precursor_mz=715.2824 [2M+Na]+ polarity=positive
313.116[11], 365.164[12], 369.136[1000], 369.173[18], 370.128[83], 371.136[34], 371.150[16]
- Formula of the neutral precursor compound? C17H22N4O2S
- Write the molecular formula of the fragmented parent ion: C34H44N8NaO4S2+
- Which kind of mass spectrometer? Bruker timsTOF Pro 2
- Collision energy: 40 eV
- CCS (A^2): 258.1
